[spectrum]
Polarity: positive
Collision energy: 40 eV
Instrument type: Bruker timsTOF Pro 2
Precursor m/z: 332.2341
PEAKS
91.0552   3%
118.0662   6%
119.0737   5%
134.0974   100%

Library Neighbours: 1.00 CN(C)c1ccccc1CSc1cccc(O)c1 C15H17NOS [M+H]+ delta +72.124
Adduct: [M+H]+
Neutral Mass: 331.2260
Candidate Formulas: C17H34NO3P (-2.4 ppm), C19H29N3O2 (+2.6 ppm), C9H27F2N9O2 (+3.8 ppm), C12H26FN9O (+7.2 ppm), C17H28F3N3 (+9.9 ppm); 14 CHNOPSFCl formulas within 10 ppm
Formula: C19H29N3O2
Fragments: 134.0974 C9H12N+; 119.0737 C8H9N+; 118.0662 C8H8N+; 91.0552 C7H7+
Smiles: COC1CC(C(=O)N2CCCC2)N(Cc2ccccc2N(C)C)C1
